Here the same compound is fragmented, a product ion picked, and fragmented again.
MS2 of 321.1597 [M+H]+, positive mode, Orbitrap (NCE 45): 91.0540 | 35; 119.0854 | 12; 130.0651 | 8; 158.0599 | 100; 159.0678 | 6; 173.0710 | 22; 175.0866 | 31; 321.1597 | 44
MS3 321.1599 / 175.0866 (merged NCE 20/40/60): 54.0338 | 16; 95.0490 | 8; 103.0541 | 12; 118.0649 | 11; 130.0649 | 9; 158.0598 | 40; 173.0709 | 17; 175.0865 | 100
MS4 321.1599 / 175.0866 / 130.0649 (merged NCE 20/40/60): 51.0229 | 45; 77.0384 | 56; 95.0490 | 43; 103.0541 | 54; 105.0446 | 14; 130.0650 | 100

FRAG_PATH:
C20H21N2O2+, minus C10H10O gives C10H11N2O+, minus CH3NO gives C9H8N+
{"formula": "C20H20N2O2", "smiles": "c1ccccc1C(CC)C(=O)NCc1ccc(-c2ccoc2)nc1"}
